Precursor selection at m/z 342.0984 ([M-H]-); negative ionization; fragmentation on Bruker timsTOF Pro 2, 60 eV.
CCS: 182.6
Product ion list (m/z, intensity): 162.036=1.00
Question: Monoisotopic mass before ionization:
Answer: 343.1054
Question: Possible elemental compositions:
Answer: C16H19F2NO3S (+0.9 ppm), C12H26NO4PS2 (+4.6 ppm), C11H14FN7O5 (+4.8 ppm); 73 CHNOPSFCl formulas within 10 ppm
Question: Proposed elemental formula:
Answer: C16H19F2NO3S
Question: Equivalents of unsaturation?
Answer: 7
Question: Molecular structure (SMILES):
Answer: CC1C(NC(=O)C2(c3ccc(F)cc3F)CCC2)CCS1(=O)=O
